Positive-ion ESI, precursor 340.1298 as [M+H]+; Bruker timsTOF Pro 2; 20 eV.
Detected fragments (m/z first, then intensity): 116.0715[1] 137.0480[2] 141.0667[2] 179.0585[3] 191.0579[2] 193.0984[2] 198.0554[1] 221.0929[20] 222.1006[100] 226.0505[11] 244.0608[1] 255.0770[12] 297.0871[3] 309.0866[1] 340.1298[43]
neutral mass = 339.1219
precursor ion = C18H18N3O4+
fragments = 255.0770 C14H11N2O3+, 226.0505 C13H8NO3+, 221.0929 C11H13N2O3+
formula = C18H17N3O4
rdbe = 12
groups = amide; nitrile; benzene ring; furan
smiles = CNC(=O)C1CN(C(=O)c2ccc(COc3ccccc3C#N)o2)C1
name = 1-{5-[(2-cyanophenoxy)methyl]furan-2-carbonyl}-N-methylazetidine-3-carboxamide
